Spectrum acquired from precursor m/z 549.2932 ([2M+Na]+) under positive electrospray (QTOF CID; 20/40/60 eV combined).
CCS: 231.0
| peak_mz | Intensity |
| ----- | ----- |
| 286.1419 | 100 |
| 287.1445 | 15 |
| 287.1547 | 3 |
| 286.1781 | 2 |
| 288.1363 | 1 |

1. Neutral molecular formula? C15H21NO3
